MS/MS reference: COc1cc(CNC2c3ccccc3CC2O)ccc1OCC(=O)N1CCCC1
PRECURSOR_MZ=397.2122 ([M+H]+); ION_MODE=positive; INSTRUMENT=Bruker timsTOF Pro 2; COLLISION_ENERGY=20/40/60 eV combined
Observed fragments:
248.1286 999 C14H18NO3+
112.0758 764 C6H10NO+
84.0808 698 C5H10N+
70.0653 56 C4H8N+
Collision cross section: 193.8
